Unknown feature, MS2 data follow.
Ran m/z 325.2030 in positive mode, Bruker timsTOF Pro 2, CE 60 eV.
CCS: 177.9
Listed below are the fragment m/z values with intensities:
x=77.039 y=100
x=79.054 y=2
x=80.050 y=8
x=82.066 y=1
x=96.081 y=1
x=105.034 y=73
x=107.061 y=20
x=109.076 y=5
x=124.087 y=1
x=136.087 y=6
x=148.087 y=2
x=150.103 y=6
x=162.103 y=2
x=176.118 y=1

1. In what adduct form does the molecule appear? [M+H]+
2. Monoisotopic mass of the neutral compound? 324.1950
3. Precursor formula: C19H25N4O+
4. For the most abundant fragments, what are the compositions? 107.061 C6H7N2+; 105.034 C7H5O+; 77.039 C6H5+
5. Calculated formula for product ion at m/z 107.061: C6H7N2+
6. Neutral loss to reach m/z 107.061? C13H18N2O
7. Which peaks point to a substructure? 105.034 = benzoyl, 77.039 = phenyl
8. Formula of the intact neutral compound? C19H24N4O
9. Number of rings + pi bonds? 10
10. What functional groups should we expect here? amide, aniline nitrogen, benzene ring, piperidine
11. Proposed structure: C1CC(CNC(=O)c2ccccc2)CN(c2nc(C)cnc2C)C1
